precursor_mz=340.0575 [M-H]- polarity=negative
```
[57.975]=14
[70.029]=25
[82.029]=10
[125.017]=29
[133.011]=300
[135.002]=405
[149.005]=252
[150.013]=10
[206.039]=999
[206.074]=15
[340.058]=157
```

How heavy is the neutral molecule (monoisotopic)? 341.0657
Write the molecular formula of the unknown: C17H15N3OS2
Assigned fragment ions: 206.039 C9H8N3OS-, 149.005 C6H3N3S-, 135.002 C6H3N2S-, 133.011 C8H5S-
Single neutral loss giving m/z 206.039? C8H6S
Can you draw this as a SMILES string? s1c(NCC(C)(O)c2cc3ccccc3s2)nc2cnccc12
Title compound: 2-(1-benzothiophen-2-yl)-1-({[1,3]thiazolo[4,5-c]pyridin-2-yl}amino)propan-2-ol
Instrument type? Orbitrap ID-X
CE: stepped or merged NCE 20/30/60
